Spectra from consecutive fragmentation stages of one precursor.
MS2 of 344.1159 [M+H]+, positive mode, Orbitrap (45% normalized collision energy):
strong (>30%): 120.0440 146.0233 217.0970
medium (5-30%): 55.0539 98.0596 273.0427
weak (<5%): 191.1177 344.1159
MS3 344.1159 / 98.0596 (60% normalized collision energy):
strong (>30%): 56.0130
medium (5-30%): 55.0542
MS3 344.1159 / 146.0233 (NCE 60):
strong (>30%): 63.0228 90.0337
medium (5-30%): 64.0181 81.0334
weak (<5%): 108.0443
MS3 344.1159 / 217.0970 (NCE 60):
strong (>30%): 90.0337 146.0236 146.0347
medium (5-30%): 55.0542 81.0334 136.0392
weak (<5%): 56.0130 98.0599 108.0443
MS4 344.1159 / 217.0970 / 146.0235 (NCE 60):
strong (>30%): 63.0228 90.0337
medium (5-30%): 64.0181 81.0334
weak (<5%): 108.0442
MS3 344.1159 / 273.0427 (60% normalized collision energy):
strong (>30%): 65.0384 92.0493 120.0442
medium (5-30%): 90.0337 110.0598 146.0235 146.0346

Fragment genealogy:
C18H19ClN3O2+, minus C13H11ClN2O gives C5H8NO+
C18H19ClN3O2+, minus C10H15ClN2 gives C8H4NO2+
C18H19ClN3O2+, minus C6H6ClN gives C12H13N2O2+, minus C4H9N gives C8H4NO2+
C18H19ClN3O2+, minus C4H9N gives C14H10ClN2O2+
What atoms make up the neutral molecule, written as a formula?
C18H18ClN3O2
Structure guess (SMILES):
c1ccc(Cl)cc1NC(=O)Nc1ccc(C(=O)N2CCCC2)cc1
